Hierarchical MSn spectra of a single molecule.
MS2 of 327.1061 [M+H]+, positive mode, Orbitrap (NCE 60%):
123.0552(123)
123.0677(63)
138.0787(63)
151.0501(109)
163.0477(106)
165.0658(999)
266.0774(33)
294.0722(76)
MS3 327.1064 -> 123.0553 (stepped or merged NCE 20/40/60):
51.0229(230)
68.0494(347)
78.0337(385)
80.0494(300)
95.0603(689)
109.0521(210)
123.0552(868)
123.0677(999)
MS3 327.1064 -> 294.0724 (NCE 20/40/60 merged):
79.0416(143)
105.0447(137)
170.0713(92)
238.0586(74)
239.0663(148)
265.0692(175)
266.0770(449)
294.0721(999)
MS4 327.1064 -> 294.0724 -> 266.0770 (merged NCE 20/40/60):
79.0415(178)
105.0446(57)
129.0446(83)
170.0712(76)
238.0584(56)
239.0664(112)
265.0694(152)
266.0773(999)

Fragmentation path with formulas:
C14H14F3N4O2+ -(C8H7F3N2O)-> C6H7N2O+
C14H14F3N4O2+ -(CH5O)-> C13H9F3N4O+ -(CO)-> C12H9F3N4+
What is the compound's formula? C14H13F3N4O2. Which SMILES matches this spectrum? FC(F)(F)c1cc(C(=O)NCc2ccnc(OC)c2)nc(C)n1.
